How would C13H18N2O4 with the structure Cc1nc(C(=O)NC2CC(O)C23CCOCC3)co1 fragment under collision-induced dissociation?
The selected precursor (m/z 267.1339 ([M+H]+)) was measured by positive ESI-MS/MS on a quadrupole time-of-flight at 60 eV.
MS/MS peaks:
strong (>30%): 77.039 [C6H5+] 82.029 [C4H4NO+] 91.054 [C7H7+] 110.024 [C5H4NO2+]
medium (5-30%): 67.055 [C5H7+] 79.054 [C6H7+] 105.071 [C8H9+]
weak (<5%): 81.034 [C5H5O+] 81.070 [C6H9+] 93.070 [C7H9+]
Ion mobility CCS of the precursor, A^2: 157.2
